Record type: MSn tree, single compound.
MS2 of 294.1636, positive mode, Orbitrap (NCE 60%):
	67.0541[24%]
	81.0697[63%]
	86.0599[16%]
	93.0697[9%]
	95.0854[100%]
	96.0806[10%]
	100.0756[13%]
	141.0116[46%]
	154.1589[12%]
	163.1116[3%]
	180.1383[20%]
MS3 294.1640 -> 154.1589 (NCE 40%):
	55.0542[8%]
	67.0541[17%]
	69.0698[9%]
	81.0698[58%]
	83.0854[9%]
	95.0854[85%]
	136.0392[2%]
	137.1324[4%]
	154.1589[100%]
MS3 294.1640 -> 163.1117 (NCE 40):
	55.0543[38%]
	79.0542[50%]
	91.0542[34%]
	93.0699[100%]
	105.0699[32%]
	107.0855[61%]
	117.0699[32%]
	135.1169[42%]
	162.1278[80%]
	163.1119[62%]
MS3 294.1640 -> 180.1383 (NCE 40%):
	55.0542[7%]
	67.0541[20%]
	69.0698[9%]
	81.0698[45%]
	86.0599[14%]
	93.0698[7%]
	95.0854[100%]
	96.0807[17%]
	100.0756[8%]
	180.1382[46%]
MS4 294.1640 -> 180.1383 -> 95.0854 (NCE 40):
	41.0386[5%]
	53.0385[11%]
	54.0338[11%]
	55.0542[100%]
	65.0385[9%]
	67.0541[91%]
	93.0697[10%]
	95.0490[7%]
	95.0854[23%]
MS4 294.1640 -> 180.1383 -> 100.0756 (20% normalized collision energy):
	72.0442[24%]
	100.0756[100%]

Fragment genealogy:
C15H24N3OS+ -(C5H4N2OS)-> C10H20N+
C15H24N3OS+ -(C4H9N3S)-> C11H15O+
C15H24N3OS+ -(C4H6N2S)-> C11H18NO+ -(C4H7NO)-> C7H11+
C15H24N3OS+ -(C4H6N2S)-> C11H18NO+ -(C6H8)-> C5H10NO+
1. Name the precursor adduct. [M+H]+
2. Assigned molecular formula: C15H23N3OS
3. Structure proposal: Cc1csc(NC(=O)N2CCCC3(CCCCC3)C2)n1
